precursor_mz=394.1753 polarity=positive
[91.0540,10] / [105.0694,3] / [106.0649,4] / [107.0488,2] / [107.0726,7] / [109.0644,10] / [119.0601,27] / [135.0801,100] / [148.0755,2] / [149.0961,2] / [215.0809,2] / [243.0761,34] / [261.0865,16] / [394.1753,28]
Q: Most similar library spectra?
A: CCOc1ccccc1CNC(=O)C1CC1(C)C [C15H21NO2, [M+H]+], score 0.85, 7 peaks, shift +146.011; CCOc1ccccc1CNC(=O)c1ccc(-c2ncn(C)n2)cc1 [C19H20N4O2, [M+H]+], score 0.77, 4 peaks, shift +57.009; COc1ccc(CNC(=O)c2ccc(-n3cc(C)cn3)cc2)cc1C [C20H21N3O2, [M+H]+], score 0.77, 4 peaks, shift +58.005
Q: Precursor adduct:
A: [M+H]+
Q: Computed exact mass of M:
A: 393.1689
Q: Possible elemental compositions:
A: C13H29ClFN3O7 (+0.6 ppm), C22H23N3O4 (-2.1 ppm), C16H28ClF4NO3 (-3.5 ppm), C11H24F4N7O2P (+3.8 ppm), C17H26F3N3O2S (-4.5 ppm); 44 CHNOPSFCl formulas within 5 ppm
Q: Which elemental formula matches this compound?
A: C22H23N3O4
Q: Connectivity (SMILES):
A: COc1ccccc1CCNC(=O)c1nn(-c2ccccc2C)c(=O)cc1OC
Q: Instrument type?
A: Orbitrap ID-X
Q: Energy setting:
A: 30% (normalized)
